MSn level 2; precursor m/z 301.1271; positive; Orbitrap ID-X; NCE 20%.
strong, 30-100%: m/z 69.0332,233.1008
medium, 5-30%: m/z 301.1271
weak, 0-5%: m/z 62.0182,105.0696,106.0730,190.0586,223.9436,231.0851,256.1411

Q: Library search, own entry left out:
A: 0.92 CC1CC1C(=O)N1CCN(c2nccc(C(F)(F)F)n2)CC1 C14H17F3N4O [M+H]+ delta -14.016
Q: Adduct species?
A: [M+H]+
Q: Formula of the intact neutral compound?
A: C13H15F3N4O
Q: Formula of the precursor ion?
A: C13H16F3N4O+
Q: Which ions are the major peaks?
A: 233.1008 C9H12F3N4+; 69.0332 C4H5O+
Q: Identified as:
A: 2-(4-cyclopropanecarbonylpiperazin-1-yl)-4-(trifluoromethyl)pyrimidine
Q: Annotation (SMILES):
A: C1CC1C(=O)N1CCN(c2nccc(C(F)(F)F)n2)CC1
